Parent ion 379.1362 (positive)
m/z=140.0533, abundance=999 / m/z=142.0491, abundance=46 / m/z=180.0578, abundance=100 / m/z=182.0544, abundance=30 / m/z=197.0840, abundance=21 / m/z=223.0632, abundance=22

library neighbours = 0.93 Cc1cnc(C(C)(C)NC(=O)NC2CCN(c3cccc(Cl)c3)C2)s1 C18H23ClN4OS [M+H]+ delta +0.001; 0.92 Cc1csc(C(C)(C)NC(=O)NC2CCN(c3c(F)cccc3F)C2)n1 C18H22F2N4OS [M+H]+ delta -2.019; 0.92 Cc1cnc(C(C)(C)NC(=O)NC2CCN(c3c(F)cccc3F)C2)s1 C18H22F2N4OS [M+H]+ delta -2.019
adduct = [M+H]+
formula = C18H23ClN4OS
fragments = 180.0578 C10H11ClN+, 140.0533 C7H10NS+
rdbe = 9
smiles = Cc1csc(C(C)(C)NC(=O)NC2CCN(c3ccc(Cl)cc3)C2)n1
instrument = Bruker timsTOF Pro 2
collision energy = 40 eV
ccs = 192.7
